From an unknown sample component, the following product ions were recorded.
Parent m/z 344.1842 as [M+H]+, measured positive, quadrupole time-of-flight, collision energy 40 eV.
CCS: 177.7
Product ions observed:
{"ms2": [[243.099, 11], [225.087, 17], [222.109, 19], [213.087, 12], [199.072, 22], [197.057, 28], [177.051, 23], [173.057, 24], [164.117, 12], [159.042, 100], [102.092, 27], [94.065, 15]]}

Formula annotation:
C18H24F3NO2
What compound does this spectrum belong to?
2,2-dimethyl-N-({4-[3-(trifluoromethyl)phenyl]oxan-4-yl}methyl)propanamide
SMILES:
CC(C)(C)C(=O)NCC1(c2cccc(C(F)(F)F)c2)CCOCC1
